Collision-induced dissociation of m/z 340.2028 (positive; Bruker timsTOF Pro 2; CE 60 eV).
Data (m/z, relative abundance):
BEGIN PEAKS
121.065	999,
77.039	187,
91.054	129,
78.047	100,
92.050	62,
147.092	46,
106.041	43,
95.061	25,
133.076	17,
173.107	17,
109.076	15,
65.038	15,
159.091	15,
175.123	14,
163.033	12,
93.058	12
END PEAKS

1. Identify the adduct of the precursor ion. [M+H]+
2. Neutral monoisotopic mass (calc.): 339.1947
3. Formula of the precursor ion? C20H26N3O2+
4. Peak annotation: 121.065 C8H9O+, 92.050 C6H6N+, 91.054 C7H7+, 78.047 C6H6+, 77.039 C6H5+
5. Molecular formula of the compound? C20H25N3O2
6. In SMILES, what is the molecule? COc1ccc(CNC(=O)C2CCN(c3cccc(C)n3)CC2)cc1
